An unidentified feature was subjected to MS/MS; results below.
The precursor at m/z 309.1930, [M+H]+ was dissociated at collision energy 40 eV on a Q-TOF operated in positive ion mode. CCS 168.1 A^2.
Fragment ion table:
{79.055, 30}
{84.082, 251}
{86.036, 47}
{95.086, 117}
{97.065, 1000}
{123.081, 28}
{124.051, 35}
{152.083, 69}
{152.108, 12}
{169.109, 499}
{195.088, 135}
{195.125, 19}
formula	C15H24N4O3
smiles	CC1OC(C)C(C(=O)N2CCC(n3cn[nH]c3=O)CC2)C1C
name	4-[1-(2,4,5-trimethyloxolane-3-carbonyl)piperidin-4-yl]-4,5-dihydro-1H-1,2,4-triazol-5-one
